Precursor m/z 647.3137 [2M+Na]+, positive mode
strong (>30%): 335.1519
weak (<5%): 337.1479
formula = C14H24N4O2S
instrument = Bruker timsTOF Pro 2
collision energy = 20 eV
ccs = 243.9
